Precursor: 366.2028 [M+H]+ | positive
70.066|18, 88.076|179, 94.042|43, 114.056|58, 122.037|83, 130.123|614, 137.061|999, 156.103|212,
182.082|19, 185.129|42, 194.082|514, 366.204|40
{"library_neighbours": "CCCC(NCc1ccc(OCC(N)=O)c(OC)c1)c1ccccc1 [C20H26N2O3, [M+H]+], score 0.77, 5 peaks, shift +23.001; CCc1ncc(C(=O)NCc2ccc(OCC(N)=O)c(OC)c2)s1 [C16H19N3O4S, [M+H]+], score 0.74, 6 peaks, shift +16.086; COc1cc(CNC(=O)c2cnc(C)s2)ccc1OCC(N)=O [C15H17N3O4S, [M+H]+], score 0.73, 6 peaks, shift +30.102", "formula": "C18H27N3O5", "groups": "amide; methoxy; urea; benzene ring", "smiles": "COc1cc(CNC(=O)N2CCC(C)OC(C)C2)ccc1OCC(N)=O", "instrument": "Bruker timsTOF Pro 2", "collision_energy": "stepped 20/40/60 eV", "ccs": "189.5"}
